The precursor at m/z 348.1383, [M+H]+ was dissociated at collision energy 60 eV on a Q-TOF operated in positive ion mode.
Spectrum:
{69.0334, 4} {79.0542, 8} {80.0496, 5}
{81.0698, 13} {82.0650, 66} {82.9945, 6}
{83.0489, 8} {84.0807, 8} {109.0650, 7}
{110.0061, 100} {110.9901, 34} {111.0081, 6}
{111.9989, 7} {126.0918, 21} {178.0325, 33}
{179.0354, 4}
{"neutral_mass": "347.1304", "precursor_ion": "C17H22N3O3S+", "diagnostic_ions": "84.0807 = tetrahydropyridinium (piperidine type)", "formula": "C17H21N3O3S", "rdbe": "9", "groups": "amide, piperidine, thiophene", "smiles": "Cc1oc(-c2ccsc2)nc1CC(=O)N1CCC(CC(N)=O)CC1", "name": "2-(1-{2-[5-methyl-2-(thiophen-3-yl)-1,3-oxazol-4-yl]acetyl}piperidin-4-yl)acetamide"}
